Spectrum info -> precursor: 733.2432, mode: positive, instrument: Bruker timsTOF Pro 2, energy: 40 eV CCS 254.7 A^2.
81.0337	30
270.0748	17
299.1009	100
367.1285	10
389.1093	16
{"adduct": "[2M+H]+", "formula": "C18H17F3N2O3", "smiles": "c1coc(CN2CC(C(=O)NC(c3ccccc3)C(F)(F)F)CC2=O)c1"}
